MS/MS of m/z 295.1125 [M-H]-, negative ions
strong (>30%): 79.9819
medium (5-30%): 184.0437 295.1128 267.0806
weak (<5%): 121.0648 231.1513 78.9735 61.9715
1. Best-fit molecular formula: C14H20N2O3S
2. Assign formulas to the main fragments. 267.0806 C12H15N2O3S-; 184.0437 C8H10NO2S-; 79.9819 H2NO2S-
3. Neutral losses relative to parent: C2H4 (ethylene) to 267.0806
4. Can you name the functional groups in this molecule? amide; sulfonamide; benzene ring
5. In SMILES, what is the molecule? Cc1cc(C)c(S(N)(=O)=O)cc1C(=O)NCC1CCC1
6. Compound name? N-(cyclobutylmethyl)-2,4-dimethyl-5-sulfamoylbenzamide
7. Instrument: Bruker timsTOF Pro 2
8. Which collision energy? 40 eV
9. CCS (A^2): 177.0
